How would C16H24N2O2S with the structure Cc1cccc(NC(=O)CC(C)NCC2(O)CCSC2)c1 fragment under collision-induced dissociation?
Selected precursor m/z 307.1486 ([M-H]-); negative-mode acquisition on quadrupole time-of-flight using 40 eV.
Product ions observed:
strong (>30%): 106.066 [C7H8N-]
medium (5-30%): 104.018 [C3H6NOS-] 148.076 [C9H10NO-] 174.092 [C11H12NO-]
CCS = 175.7
